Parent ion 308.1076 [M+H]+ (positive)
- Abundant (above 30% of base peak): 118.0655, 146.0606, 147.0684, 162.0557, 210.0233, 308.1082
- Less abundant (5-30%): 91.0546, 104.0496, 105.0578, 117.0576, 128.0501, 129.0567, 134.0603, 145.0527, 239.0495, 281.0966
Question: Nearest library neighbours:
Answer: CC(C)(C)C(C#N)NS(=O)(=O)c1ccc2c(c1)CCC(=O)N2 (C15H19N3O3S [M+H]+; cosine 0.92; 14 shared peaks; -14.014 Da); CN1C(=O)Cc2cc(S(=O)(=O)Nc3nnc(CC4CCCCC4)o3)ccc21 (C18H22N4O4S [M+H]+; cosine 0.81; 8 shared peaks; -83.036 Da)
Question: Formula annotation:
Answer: C14H17N3O3S
Question: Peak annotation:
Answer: 210.0233 C9H8NO3S+; 147.0684 C9H9NO+; 146.0606 C9H8NO+
Question: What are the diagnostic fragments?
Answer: 91.0546 = benzyl/tropylium
Question: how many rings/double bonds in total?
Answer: 8
Question: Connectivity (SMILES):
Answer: CC(C)N(CC#N)S(=O)(=O)c1ccc2c(c1)CCC(=O)N2
Question: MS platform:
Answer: Bruker timsTOF Pro 2
Question: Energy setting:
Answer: 20/40/60 eV combined
Question: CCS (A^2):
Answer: 173.9
